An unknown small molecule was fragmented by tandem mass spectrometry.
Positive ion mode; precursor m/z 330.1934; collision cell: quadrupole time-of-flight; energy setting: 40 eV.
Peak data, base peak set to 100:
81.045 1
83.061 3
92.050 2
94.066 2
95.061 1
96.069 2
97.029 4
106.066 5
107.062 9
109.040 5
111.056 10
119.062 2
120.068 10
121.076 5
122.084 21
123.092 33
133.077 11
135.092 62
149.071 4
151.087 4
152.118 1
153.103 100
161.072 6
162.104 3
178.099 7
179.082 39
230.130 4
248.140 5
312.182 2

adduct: [M+H]+
fragments: 179.082 C9H11N2O2+, 153.103 C8H13N2O+, 135.092 C8H11N2+
formula: C17H23N5O2
smiles: CN(C)c1cc(CNC(=O)C2CCOC2c2nccn2C)ccn1
